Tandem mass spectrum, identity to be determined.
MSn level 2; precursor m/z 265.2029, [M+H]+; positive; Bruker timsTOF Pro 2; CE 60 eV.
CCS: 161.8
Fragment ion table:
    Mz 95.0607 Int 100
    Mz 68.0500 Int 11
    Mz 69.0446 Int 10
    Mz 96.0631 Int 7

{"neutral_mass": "264.1950", "fragments": "95.0607 C5H7N2+; 69.0446 C3H5N2+; 68.0500 C4H6N+", "formula": "C14H24N4O", "smiles": "CC1CCCN(CCNC(=O)C(C)n2cccn2)C1"}
